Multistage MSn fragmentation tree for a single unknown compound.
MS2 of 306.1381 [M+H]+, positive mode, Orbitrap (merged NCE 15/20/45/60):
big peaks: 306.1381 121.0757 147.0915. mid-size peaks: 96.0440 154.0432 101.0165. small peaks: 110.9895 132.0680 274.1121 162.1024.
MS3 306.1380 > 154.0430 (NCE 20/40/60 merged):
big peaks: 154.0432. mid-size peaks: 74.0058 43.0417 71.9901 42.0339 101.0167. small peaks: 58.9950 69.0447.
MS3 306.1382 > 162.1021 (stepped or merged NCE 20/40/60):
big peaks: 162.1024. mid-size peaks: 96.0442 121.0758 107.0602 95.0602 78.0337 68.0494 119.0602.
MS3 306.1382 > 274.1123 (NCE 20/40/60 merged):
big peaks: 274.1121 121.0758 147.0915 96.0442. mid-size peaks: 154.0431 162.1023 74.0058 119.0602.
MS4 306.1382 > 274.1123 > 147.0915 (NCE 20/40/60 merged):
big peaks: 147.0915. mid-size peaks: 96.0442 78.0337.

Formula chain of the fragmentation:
C14H20N5OS+ -(C8H12N2O)-> C6H8N3S+
C14H20N5OS+ -(C5H8N2OS)-> C9H12N3+
C14H20N5OS+ -(CH4O)-> C13H16N5S+ -(C4H5N3S)-> C9H11N2+
- Formula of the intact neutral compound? C14H19N5OS
- Any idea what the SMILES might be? COCCc1nsc(N2CCN(c3ccccn3)CC2)n1
